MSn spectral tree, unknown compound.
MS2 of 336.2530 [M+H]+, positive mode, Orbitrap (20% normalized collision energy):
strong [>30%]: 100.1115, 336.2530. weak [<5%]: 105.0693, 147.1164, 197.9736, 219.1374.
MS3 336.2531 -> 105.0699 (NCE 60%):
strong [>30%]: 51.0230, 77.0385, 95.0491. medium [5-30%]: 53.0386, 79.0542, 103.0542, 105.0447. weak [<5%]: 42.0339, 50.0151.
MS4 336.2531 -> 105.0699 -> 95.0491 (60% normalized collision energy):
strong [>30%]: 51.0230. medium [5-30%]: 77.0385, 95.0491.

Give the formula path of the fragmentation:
C20H34NO3+ -(C12H25NO3)-> C8H9+
Q: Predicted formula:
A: C20H33NO3
Q: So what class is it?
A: Benzenoids > Benzene and substituted derivatives > Phenylpropanes
Q: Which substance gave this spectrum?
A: Oxeladin
Q: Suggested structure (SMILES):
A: CCN(CC)CCOCCOC(=O)C(CC)(CC)c1ccccc1
